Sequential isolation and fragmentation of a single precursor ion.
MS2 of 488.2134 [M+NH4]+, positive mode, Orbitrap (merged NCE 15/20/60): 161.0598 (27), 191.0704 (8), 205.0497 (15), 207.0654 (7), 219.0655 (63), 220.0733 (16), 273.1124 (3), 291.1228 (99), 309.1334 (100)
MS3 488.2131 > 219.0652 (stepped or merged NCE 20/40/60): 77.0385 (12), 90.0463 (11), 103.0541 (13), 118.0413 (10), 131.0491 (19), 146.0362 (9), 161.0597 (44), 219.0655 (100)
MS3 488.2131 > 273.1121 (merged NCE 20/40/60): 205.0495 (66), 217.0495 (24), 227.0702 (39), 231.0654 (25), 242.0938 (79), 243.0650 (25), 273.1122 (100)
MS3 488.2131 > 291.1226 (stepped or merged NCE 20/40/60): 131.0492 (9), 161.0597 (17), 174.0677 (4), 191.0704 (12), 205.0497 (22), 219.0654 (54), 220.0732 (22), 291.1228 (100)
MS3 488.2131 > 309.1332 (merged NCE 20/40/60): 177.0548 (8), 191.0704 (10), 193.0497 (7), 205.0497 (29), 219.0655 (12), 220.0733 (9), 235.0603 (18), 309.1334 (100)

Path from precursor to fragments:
C22H34NO11+ -(C10H23NO7)-> C12H11O4+
C22H34NO11+ -(C6H17NO7)-> C16H17O4+
C22H34NO11+ -(C6H15NO6)-> C16H19O5+
C22H34NO11+ -(C6H13NO5)-> C16H21O6+
Formula	C22H30O11
Np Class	Shikimates and Phenylpropanoids; Coumarins
Smiles	COc1cc2oc(=O)ccc2c(OC)c1CC(O)C(C)(C)OC1OC(CO)C(O)C(O)C1O
